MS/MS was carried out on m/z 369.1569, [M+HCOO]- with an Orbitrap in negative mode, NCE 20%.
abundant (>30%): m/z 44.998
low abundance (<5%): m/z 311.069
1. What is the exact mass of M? 324.1586
2. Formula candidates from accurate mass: C18H20N4O2 (+0.2 ppm), C10H21F5N4O2 (+0.7 ppm), C11H20N10S (-1.9 ppm), C11H17FN10O (+5.0 ppm); 18 CHNOPSFCl formulas within 5 ppm
3. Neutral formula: C18H20N4O2
4. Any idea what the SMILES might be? CNC(=O)C1CCCN(C(=O)c2cncnc2-c2ccccc2)C1
